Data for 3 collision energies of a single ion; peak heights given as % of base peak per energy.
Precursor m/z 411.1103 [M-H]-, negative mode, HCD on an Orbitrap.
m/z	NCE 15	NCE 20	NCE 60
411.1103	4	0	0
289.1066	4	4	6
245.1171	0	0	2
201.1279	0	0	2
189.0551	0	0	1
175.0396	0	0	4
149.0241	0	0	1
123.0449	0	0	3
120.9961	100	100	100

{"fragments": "120.9961 C3H5O3S-", "formula": "C19H24O8S", "class": "Phenylpropanoids and polyketides / Macrolides and analogues", "smiles": "CC1CCCC(SCC(O)C(=O)O)CC(=O)c2c(O)cc(O)cc2CC(=O)O1", "name": "Sumalarin C", "reported_from": "Penicillium sumatraense"}
